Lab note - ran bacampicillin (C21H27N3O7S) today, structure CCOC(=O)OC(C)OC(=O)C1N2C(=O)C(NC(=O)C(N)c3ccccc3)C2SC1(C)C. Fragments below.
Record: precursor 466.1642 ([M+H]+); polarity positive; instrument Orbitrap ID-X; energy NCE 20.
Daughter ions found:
106.0648 33 C7H8N+
114.0369 33 C5H8NS+
160.0423 78 C6H10NO2S+
186.0581 100 C8H12NO2S+
188.0738 18 C8H14NO2S+
202.0973 46 C11H12N3O+
232.0637 62 C9H14NO4S+
276.0898 52 C11H18NO5S+
